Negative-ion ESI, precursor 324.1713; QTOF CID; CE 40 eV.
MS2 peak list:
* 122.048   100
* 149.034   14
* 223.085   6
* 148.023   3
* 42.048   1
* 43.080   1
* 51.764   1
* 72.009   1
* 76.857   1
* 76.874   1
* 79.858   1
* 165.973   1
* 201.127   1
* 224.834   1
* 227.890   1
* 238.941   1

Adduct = [M-H]-
Neutral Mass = 325.1790
Precursor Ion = C19H22N3O2-
Fragments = 149.034 C7H5N2O2-; 122.048 C6H6N2O-
Formula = C19H23N3O2
Rdbe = 10
Groups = methoxy; urea; benzene ring; pyridine; pyrrolidine
Smiles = COc1ccc(NC(=O)N2CC(c3ccccc3)CC2C)c(C)n1
